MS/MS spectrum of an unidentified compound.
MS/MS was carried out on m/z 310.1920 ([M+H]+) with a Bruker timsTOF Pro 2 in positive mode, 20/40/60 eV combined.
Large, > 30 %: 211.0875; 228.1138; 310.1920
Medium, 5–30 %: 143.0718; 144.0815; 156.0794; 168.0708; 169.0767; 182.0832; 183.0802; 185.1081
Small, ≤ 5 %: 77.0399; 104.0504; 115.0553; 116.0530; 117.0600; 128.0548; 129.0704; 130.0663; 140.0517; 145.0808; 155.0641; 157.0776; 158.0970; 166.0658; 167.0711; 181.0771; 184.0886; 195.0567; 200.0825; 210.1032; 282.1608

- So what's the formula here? C19H23N3O
- Give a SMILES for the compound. C1CCCC(NC(=O)c2cnn(-c3ccccc3)c2C2CC2)C1
- Identified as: N-cyclohexyl-5-cyclopropyl-1-phenyl-1H-pyrazole-4-carboxamide
